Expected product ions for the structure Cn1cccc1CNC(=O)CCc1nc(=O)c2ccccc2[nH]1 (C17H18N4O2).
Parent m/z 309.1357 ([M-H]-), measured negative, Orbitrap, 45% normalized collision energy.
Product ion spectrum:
above 30% of base peak:
171.055 [C10H7N2O-] / 199.050 [C11H7N2O2-]
5-30%:
173.071 [C10H9N2O-] / 309.135 [C17H17N4O2-]
